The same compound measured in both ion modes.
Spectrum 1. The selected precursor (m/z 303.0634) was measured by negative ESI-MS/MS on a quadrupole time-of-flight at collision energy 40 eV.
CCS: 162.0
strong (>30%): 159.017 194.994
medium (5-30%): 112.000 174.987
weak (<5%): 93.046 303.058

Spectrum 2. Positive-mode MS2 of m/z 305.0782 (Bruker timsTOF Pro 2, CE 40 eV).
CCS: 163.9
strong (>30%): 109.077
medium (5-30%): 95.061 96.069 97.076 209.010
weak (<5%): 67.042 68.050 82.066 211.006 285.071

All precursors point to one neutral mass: 304.0707 from 303.0634 as [M-H]-; 304.0709 from 305.0782 as [M+H]+.
formula: C12H12ClF3N4
fragments: from the [M-H]- precursor, 194.994 C6H3ClF3N2-, 174.987 C6H2ClF2N2-, 159.017 C6H2F3N2-, 93.046 C5H5N2-
smiles: n1cc(CCNc2ncc(C(F)(F)F)cc2Cl)n(C)c1
